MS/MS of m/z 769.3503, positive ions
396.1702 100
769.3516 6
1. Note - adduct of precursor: [2M+Na]+
2. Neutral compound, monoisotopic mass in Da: 373.1802
3. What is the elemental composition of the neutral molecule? C20H24FN3O3
4. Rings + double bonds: 10
5. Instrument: Bruker timsTOF Pro 2
6. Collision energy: 20 eV
7. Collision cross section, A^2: 284.8
